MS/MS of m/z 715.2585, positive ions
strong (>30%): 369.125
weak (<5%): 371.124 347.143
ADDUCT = [2M+Na]+
FORMULA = C18H22N2O3S
INSTRUMENT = Bruker timsTOF Pro 2
COLLISION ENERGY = 40 eV
CCS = 280.6
